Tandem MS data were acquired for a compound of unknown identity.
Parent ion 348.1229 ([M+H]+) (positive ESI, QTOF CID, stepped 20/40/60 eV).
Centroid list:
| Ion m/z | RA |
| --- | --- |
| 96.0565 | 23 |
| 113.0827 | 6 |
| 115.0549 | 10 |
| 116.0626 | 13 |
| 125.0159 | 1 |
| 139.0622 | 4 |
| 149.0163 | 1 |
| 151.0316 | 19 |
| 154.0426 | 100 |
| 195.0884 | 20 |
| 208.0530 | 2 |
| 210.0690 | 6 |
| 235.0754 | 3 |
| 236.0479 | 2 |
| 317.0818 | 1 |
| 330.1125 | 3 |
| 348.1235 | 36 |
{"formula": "C16H18ClN5O2", "smiles": "CN1C(=O)CC(C(=O)NCc2ncn(C)n2)C1c1cccc(Cl)c1"}
